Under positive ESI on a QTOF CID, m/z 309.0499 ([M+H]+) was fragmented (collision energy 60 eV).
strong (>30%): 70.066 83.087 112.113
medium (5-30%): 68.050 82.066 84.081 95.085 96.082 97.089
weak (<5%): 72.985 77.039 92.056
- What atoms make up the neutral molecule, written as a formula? C11H17ClN2O2S2
- Proposed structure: CC1(C)CNCCC1NS(=O)(=O)c1sccc1Cl
